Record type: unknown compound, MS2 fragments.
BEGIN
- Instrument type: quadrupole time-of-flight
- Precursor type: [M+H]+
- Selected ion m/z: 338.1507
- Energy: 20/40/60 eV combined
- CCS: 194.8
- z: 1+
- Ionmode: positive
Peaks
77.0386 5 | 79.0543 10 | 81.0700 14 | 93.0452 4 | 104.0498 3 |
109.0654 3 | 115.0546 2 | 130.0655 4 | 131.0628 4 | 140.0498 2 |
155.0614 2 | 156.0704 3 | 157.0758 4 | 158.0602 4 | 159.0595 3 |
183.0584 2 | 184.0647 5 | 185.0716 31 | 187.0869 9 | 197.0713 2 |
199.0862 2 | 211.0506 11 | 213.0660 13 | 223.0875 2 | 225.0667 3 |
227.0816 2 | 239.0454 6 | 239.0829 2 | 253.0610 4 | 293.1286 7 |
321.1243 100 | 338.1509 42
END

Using [M+H]+, the arithmetic 338.1507 - 1.0073 gives 337.1434 Da for M.
49 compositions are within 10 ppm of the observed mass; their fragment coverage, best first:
C14H20ClN7O +4.9 ppm, 98%
C12H19N9OS +0.3 ppm, 97%
C19H19N3O3 +2.3 ppm, 96%
Equal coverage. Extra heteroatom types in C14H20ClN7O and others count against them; C19H19N3O3 stands (+2.3 ppm, RDBE 12).
Assigned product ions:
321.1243 C19H17N2O3+, loss of ammonia (H3N)
213.0660 C12H9N2O2+, loss of C7H11NO
211.0506 C12H7N2O2+, loss of C7H13NO
185.0716 C11H9N2O+, loss of C8H11NO2
81.0700 C6H9+, loss of C13H11N3O3
Observed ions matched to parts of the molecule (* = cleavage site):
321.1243 *C(=O)c1cccc(Oc2ccc(NC(=O)C3CC3C3CC3)cn2)c1
213.0660 *c1ccc(Oc2cccc(C(N)=O)c2)nc1
211.0506 *c1ccc(Oc2cccc(C(N)=O)c2)nc1
185.0716 *Nc1ccc(Oc2cccc(*)c2)nc1
With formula C19H19N3O3, the structure that explains the spectrum is NC(=O)c1cccc(Oc2ccc(NC(=O)C3CC3C3CC3)cn2)c1.
